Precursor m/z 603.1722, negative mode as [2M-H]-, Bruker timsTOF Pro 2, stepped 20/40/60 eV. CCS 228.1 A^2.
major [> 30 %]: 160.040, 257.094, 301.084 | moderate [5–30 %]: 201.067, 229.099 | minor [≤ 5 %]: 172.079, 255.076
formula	C15H14N2O5
smiles	CN1C(=O)c2ccc(C(=O)N3CCCC3C(=O)O)cc2C1=O
name	(2S)-1-(2-methyl-1,3-dioxo-2,3-dihydro-1H-isoindole-5-carbonyl)pyrrolidine-2-carboxylic acid
